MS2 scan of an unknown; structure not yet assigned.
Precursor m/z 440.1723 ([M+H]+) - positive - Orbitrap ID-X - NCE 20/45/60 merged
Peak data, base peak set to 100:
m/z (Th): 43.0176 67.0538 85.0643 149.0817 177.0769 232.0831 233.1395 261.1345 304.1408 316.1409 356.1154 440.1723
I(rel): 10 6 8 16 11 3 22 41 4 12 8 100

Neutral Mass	439.1656
Formula	C22H22FN5O4
Groups	ketone, benzene ring, imidazole, pyrimidine, aryl fluoride
Smiles	Cc1cn2c3c(=O)n(CC(=O)c4ccc(F)cc4)c(=O)n(C)c3nc2n1CC1CCCO1
